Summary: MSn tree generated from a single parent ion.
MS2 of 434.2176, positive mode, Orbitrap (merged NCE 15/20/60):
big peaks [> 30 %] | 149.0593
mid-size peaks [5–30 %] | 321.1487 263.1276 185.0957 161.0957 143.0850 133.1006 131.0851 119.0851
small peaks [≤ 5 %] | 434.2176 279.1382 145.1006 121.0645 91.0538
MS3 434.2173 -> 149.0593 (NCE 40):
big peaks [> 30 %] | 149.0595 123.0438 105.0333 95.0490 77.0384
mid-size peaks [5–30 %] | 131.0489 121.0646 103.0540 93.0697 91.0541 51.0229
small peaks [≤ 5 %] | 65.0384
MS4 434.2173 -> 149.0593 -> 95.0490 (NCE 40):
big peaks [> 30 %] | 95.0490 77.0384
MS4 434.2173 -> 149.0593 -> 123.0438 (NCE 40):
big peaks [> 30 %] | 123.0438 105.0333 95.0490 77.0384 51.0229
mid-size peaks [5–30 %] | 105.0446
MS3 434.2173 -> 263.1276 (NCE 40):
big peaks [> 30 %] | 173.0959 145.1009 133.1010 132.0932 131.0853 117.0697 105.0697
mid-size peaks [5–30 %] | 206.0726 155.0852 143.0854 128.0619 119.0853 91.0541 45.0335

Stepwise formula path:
C23H32NO7+ -(C14H23NO5)-> C9H9O2+ -(C3H2O)-> C6H7O+
C23H32NO7+ -(C14H23NO5)-> C9H9O2+ -(C2H2)-> C7H7O2+
C23H32NO7+ -(C8H13NO3)-> C15H19O4+
How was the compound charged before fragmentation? [M+NH4]+. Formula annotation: C23H28O7. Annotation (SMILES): CCc1ccc(C2OC(CO)C(O)C(O)C2O)cc1Cc1ccc2c(c1)OCCO2. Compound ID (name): Licogliflozin.
